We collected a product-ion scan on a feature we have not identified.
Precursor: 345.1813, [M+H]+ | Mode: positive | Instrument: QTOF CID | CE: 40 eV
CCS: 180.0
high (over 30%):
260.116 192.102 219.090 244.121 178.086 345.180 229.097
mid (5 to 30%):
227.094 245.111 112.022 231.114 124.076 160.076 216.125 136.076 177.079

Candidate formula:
C19H24N2O4
Report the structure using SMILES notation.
COc1cc2c(c(OC)c1)N(C(=O)c1oc(C(C)C)nc1C)CCC2
